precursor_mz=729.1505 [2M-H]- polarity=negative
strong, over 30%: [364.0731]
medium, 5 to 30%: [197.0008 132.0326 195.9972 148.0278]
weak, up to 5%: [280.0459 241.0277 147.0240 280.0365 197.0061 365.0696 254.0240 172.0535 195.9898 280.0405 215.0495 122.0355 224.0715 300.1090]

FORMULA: C14H15N5O5S
SMILES: Cc1noc(C2CC(O)CN2S(=O)(=O)c2ccc3[nH]c(=O)[nH]c3c2)n1
INSTRUMENT: Bruker timsTOF Pro 2
COLLISION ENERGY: 60 eV
CCS: 266.3
